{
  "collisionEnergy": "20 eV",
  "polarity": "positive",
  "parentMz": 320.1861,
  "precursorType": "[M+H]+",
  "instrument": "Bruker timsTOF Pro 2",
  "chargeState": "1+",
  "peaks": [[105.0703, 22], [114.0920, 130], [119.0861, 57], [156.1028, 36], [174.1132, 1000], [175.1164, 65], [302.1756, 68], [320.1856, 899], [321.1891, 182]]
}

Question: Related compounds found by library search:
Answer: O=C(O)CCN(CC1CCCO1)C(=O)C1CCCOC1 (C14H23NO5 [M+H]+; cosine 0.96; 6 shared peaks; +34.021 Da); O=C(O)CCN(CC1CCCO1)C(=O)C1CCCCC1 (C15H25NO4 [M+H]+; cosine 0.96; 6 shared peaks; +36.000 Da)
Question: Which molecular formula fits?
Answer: C18H25NO4
Question: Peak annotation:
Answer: 302.1756 C18H24NO3+; 174.1132 C8H16NO3+; 156.1028 C8H14NO2+; 119.0861 C9H11+; 114.0920 C6H12NO+
Question: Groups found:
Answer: carboxylic acid; amide; benzene ring
Question: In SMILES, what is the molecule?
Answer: Cc1ccccc1CCC(=O)N(CCC(=O)O)CC1CCCO1
